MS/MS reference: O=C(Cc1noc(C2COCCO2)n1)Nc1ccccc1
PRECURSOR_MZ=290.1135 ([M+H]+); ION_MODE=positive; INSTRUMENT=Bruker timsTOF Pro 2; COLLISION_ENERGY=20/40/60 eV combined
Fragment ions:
- 77.039 = 41%
- 87.044 = 90%
- 94.066 = 100%
- 104.050 = 14%
- 131.060 = 13%
- 132.045 = 16%
- 159.056 = 18%
- 169.061 = 17%
- 176.083 = 63%
- 186.067 = 18%
- 272.103 = 25%
- 290.114 = 76%
